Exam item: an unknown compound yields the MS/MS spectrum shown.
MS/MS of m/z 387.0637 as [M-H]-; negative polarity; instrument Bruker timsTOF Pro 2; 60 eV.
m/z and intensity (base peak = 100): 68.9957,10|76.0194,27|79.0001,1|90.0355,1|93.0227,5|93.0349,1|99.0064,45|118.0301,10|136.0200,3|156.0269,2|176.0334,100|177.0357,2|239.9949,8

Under [M-H]-, neutral M equals 387.0637 + 1.0073 = 388.0710 Da.
Of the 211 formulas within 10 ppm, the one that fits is C16H15F3N2O4S (+1.3 ppm, RDBE 9).
Main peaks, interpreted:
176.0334 C7H5F3NO-, loss of C9H9NO3S
118.0301 C7H4NO-, loss of C9H10F3NO3S
99.0064 C2H2F3O-, loss of C14H12N2O3S
76.0194 C5H2N-, loss of C11H12F3NO4S
68.9957 CF3-, loss of C15H14N2O4S
What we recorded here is N-(3,4-dihydro-2H-1-benzopyran-4-yl)-6-(2,2,2-trifluoroethoxy)pyridine-3-sulfonamide, with formula C16H15F3N2O4S and SMILES O=S(=O)(NC1CCOc2ccccc21)c1ccc(OCC(F)(F)F)nc1.
